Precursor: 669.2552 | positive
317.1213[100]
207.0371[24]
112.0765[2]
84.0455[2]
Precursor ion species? [2M+H]+. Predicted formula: C16H16F2N4O2. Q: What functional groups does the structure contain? amide; lactam; benzene ring; pyrazole; aryl fluoride. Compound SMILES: O=C1CCC(NC(=O)c2ccn(-c3cc(F)cc(F)c3)n2)CCN1. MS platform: Bruker timsTOF Pro 2. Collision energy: 60 eV. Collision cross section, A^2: 258.4.
